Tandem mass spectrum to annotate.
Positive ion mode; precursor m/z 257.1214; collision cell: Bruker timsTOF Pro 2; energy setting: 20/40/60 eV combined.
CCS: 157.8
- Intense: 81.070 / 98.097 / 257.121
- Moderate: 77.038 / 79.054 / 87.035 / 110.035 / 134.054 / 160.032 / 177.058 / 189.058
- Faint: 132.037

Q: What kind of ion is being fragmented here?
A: [M+H-H2O]+
Q: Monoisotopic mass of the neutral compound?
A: 274.1241
Q: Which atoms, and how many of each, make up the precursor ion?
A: C11H15F2N4O+
Q: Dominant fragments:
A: 189.058 C6H7F2N4O+; 177.058 C5H7F2N4O+; 160.032 C5H4F2N3O+; 110.035 C4H4N3O+; 98.097 C6H12N+; 81.070 C6H9+; 79.054 C6H7+; 77.038 C6H5+
Q: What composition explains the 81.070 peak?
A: C6H9+
Q: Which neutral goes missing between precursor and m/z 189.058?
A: C5H8
Q: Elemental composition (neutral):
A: C11H16F2N4O2
Q: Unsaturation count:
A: 5
Q: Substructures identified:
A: alcohol, urea, pyrazole
Q: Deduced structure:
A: O=C(NCC1CCCC1O)Nc1cnn(C(F)F)c1
